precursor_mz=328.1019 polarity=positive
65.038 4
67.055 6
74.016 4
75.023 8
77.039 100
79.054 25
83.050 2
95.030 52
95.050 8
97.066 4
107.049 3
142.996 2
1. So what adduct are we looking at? [M+H]+
2. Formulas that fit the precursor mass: C15H18FNO4S (+1.7 ppm), C11H18FNO9 (-5.9 ppm), C15H13N5O4 (-6.5 ppm), C11H11F6N5 (+8.4 ppm); 61 CHNOPSFCl formulas within 10 ppm
3. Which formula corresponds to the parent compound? C15H18FNO4S
4. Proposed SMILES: O=C(NCCS(=O)(=O)c1ccc(F)cc1)C1CC12CCOC2
5. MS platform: Bruker timsTOF Pro 2
6. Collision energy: 60 eV
7. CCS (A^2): 175.2
